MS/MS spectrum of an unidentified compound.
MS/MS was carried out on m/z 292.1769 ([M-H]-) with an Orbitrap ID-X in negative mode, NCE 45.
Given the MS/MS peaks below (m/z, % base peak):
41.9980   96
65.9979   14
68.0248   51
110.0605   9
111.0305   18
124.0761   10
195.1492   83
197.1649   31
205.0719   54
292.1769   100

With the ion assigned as [M-H]-, the free molecule has mass 292.1769 + 1.0073 = 293.1842.
5 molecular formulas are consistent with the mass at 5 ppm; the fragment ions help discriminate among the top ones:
C9H24ClN9 -0.5 ppm, 33%
C13H27NO6 +1.2 ppm, 26%
C14H31NOS2 -1.8 ppm, 46%
C14H23N5O2 -3.4 ppm, 100%
C14H23N5O2 explains m/z 195.1492 as C11H19N2O-, a fragment for which C14H31NOS2 has no subformula.
Scoring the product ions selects C14H23N5O2 (mass error -3.4 ppm, RDBE 6).
Identify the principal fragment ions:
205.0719 C9H9N4O2-, loss of C5H13N
197.1649 C11H21N2O-, loss of C3HN3O
195.1492 C11H19N2O-, loss of C3H3N3O
68.0248 C2H2N3-, loss of C12H20N2O2
41.9980 CNO-, loss of C13H22N4O; cyanate
Substructures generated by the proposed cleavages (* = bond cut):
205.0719 *C(=O)C1CCN(C(=O)c2cn[nH]n2)CC1
197.1649 *N1CCC(C(=O)NC(C)C(C)C)CC1
195.1492 *N1CCC(C(=O)NC(C)C(C)C)CC1
68.0248 *c1cn[nH]n1
Output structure CC(C)C(C)NC(=O)C1CCN(C(=O)c2cn[nH]n2)CC1, formula C14H23N5O2.
